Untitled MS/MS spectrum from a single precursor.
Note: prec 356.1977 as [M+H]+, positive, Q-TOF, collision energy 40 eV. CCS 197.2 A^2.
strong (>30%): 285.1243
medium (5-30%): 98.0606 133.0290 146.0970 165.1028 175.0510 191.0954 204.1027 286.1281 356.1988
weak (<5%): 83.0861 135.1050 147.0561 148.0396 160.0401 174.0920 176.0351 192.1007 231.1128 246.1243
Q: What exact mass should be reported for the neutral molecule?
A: 355.1896
Q: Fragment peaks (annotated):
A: 285.1243 C16H17N2O3+, 175.0510 C9H7N2O2+, 98.0606 C5H8NO+
Q: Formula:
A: C20H25N3O3
Q: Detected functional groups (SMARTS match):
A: amide, benzene ring, pyrrolidine
Q: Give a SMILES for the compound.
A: O=C(c1ccc(OCc2noc(C3CCCCC3)n2)cc1)N1CCCC1
